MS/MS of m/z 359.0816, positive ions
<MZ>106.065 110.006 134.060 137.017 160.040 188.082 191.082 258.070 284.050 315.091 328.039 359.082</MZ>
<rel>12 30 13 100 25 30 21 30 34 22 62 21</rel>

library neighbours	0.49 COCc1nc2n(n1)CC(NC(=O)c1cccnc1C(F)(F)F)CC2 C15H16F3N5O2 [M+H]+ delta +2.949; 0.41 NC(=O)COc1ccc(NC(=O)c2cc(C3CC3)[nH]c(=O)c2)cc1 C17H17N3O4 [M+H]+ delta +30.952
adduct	[M+H]+
neutral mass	358.0736
candidate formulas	C16H14N4O4S (+2.1 ppm), C19H13F3N2S (-2.3 ppm), C12H22O8S2 (-3.6 ppm), C22H15O3P (-4.3 ppm), C10H19N2O10P (-9.5 ppm); 130 CHNOPSFCl formulas within 10 ppm
formula	C16H14N4O4S
fragments	328.039 C15H10N3O4S+, 315.091 C15H15N4O2S+, 284.050 C14H10N3O2S+, 258.070 C13H12N3OS+, 191.082 C10H11N2O2+, 160.040 C9H6NO2+, 137.017 C6H5N2S+, 134.060 C8H8NO+
rdbe	12
groups	amide; benzene ring; thiophene
smiles	N(C)C(=O)c1ccc(NC(=O)Cn2c(-c3cccs3)noc2=O)cc1
name	N-methyl-4-{2-[5-oxo-3-(thiophen-2-yl)-4,5-dihydro-1,2,4-oxadiazol-4-yl]acetamido}benzamide
instrument	Bruker timsTOF Pro 2
collision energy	stepped 20/40/60 eV
ccs	190.5
